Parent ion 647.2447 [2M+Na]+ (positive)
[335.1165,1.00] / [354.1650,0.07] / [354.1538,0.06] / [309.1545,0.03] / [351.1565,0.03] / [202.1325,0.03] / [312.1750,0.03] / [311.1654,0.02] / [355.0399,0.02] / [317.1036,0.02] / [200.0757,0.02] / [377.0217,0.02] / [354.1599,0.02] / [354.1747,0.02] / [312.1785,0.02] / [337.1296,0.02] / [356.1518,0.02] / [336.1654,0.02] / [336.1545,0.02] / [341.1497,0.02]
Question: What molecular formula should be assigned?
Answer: C18H17FN2O2
Question: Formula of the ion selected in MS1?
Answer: C36H34F2N4NaO4+
Question: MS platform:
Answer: Bruker timsTOF Pro 2
Question: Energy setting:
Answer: 60 eV
Question: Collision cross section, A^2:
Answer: 247.1
